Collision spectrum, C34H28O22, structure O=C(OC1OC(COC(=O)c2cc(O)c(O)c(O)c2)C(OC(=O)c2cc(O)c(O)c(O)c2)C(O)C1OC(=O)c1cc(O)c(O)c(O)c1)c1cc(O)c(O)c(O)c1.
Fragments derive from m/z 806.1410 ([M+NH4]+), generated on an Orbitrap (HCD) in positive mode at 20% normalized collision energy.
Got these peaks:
# ProductMz | rel. int. | assignment
153.018 | 100 | C7H5O4+
233.046 | 3 | 
261.040 | 6 | 
279.051 | 8 | 
305.031 | 2 | 
449.075 | 7 | 
619.098 | 3 | 
